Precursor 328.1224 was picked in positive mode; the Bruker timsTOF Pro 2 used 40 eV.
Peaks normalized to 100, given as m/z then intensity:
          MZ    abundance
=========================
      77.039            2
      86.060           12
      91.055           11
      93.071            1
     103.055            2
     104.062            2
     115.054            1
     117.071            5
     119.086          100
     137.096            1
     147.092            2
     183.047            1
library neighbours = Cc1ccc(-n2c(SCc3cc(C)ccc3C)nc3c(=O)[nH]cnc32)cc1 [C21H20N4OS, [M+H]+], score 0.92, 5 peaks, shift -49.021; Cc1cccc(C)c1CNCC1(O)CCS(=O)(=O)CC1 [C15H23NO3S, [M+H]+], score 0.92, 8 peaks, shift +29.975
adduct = [M+H]+
candidate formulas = C15H21NO5S (+3.3 ppm), C11H12F3N9 (-5.1 ppm), C14H24Cl2FNO2 (-5.2 ppm), C12H19F2NO7 (+6.6 ppm); 46 CHNOPSFCl formulas within 10 ppm
formula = C15H21NO5S
precursor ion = C15H22NO5S+
rdbe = 6
smiles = Cc1cc(C)c(S(=O)(=O)N2CCOCC2CC(=O)O)c(C)c1
